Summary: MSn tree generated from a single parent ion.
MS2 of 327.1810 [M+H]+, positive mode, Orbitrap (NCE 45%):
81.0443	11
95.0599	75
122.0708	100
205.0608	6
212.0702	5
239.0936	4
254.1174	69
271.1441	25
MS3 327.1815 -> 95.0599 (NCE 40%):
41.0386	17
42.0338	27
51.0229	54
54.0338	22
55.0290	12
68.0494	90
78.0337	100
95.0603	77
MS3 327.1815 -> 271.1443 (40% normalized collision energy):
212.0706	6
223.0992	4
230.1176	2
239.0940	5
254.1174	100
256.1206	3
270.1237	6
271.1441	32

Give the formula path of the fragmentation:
C18H23N4O2+ -(C13H16N2O2)-> C5H7N2+
C18H23N4O2+ -(C2H4N2)-> C16H19N2O2+
1. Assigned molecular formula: C18H22N4O2
2. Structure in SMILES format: CNc1nc(C)cc(C(=O)N2CCCCc3c(OC)cccc32)n1
